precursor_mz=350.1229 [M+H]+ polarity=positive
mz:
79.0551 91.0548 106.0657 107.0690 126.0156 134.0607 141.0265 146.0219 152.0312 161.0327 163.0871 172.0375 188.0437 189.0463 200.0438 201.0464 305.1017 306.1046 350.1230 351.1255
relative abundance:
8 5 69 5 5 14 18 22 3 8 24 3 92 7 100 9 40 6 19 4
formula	C16H14F3N5O
neutral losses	CH3NO (formamide (or NH3 + CO)) to 305.1017
smiles	NC(=O)C(NCc1nnc2ccc(C(F)(F)F)cn12)c1ccccc1
name	2-phenyl-2-({[6-(trifluoromethyl)-[1,2,4]triazolo[4,3-a]pyridin-3-yl]methyl}amino)acetamide
instrument	Bruker timsTOF Pro 2
collision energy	20/40/60 eV combined
ccs	175.3
